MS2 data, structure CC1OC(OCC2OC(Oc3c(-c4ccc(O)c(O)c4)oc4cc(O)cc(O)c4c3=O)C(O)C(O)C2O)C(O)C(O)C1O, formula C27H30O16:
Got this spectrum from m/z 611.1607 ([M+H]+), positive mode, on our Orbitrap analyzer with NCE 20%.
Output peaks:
71.049	3
85.028	7
129.054	6
147.065	2
303.050	100
